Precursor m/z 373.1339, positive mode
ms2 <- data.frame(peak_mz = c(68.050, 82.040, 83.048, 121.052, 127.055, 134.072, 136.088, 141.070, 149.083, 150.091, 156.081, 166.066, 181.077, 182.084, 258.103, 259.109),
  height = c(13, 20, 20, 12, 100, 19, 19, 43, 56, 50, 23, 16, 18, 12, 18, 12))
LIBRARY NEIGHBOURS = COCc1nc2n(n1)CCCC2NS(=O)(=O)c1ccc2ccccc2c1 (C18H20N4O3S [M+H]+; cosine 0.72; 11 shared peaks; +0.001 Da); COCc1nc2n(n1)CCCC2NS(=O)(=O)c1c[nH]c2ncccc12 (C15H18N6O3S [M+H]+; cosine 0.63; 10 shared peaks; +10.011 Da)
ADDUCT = [M+H]+
NEUTRAL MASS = 372.1256
FORMULA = C18H20N4O3S
FRAGMENTS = 149.083 C7H9N4+; 127.055 C10H7+; 82.040 C3H4N3+
SMILES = COCc1nc2n(n1)CCCC2NS(=O)(=O)c1cccc2ccccc12
INSTRUMENT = Bruker timsTOF Pro 2
COLLISION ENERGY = 60 eV
CCS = 185.7
